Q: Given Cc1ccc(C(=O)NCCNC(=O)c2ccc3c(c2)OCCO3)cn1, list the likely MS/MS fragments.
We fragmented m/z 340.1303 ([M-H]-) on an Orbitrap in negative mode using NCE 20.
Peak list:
Peak m/z	Height
41.9980	0.021
135.0557	0.075
178.0503	0.080
340.1302	1.000
